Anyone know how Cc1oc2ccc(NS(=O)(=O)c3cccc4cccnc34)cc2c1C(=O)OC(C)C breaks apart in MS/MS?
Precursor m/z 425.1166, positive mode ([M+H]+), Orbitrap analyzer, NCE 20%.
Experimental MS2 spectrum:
ProductMz;INTENSITY;Ion
425.116;100;C22H21N2O5S+
383.069;83;C19H15N2O5S+
365.058;36;C19H13N2O4S+
301.096;2;
233.104;80;C13H15NO3+
191.058;14;C10H9NO3+
174.055;2;C10H8NO2+
